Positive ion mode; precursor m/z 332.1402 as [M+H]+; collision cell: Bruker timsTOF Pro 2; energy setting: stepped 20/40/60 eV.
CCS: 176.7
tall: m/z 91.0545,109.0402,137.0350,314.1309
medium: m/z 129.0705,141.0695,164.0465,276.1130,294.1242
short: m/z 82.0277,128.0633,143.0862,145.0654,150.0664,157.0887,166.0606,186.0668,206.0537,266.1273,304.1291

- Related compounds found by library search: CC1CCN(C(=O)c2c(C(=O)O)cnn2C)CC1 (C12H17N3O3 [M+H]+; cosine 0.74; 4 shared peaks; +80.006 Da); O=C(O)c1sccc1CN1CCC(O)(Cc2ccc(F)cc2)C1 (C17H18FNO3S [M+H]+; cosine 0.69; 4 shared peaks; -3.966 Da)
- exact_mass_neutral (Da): 331.1332
- Which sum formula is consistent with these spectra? C17H18FN3O3
- Product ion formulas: 314.1309 C17H17FN3O2+, 141.0695 C11H9+, 137.0350 C6H5N2O2+, 109.0402 C5H5N2O+, 91.0545 C7H7+
- Enter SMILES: C1(F)CN(C(=O)c2c(C(=O)O)cnn2C)CC1Cc1ccccc1
